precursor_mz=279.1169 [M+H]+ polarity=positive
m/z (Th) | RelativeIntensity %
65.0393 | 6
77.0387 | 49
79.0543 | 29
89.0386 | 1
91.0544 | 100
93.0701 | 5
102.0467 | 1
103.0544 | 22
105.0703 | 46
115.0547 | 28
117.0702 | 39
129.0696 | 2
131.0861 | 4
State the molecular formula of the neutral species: C14H18N2O2S. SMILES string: Cc1ccn(S(=O)(=O)c2ccc(C(C)(C)C)cc2)n1. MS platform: Bruker timsTOF Pro 2. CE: 60 eV. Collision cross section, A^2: 166.0.
